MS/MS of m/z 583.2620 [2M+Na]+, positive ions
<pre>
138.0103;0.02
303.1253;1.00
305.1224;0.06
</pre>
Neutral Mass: 280.1358
Formula: C13H20N4OS
Fragments: 303.1253 C13H20N4NaOS+
Rdbe: 6
Smiles: CC(Sc1nncn1C)C(=O)NCC1(C2CC2)CC1
Instrument: Bruker timsTOF Pro 2
Collision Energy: 20/40/60 eV combined
Ccs: 238.7
